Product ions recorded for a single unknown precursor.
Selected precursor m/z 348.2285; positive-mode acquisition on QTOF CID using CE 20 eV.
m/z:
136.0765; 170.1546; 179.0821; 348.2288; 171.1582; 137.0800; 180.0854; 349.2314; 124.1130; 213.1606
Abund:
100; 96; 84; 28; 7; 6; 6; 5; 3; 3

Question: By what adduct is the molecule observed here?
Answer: [M+H]+
Question: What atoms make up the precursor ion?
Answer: C19H30N3O3+
Question: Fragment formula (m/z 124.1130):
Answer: C8H14N+
Question: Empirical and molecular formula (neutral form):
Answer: C19H29N3O3
Question: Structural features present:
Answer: urea, pyridine
Question: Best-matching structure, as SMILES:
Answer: CCOC1CC(N(C)C(=O)NCc2ccc(C)n(C)c2=O)C12CCC2
